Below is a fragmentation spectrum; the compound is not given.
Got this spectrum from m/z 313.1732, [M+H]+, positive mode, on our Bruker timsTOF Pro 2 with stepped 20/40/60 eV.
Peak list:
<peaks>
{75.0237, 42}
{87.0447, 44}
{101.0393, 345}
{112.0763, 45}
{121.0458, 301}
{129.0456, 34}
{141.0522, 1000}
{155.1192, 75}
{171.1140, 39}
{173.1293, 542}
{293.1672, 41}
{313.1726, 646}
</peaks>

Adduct [M+H]+ -> M = 313.1732 - 1.0073 = 312.1659 Da
Within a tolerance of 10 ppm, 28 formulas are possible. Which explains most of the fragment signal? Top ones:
C11H20N8O3 +0.3 ppm, 85%
C16H22F2N2O2 +3.2 ppm, 99%
C10H24N4O7 +4.6 ppm, 63%
C15H24N2O5 -8.3 ppm, 71%
C21H22F2 -9.7 ppm, 67%
Second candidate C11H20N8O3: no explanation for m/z 293.1672. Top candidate C16H22F2N2O2: C16H22FN2O2+.
C16H22F2N2O2 is favoured by the fragmentation data (+3.2 ppm; RDBE 6).
With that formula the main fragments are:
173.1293 C8H17N2O2+, loss of C8H6F2
155.1192 C8H15N2O+, loss of C8H8F2O
141.0522 C8H7F2+, loss of C8H16N2O2
112.0763 C6H10NO+, loss of C10H13F2NO
87.0447 C4H7O2+, loss of C12H16F2N2
Possible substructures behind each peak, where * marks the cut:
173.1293 *N1CCN(CCCC(=O)O)CC1
155.1192 *C(=O)CCCN1CCN(*)CC1
141.0522 *C(C)c1ccc(F)cc1F
87.0447 *CCCC(=O)O
Identified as CC(c1ccc(F)cc1F)N1CCN(CCCC(=O)O)CC1 (molecular formula C16H22F2N2O2).
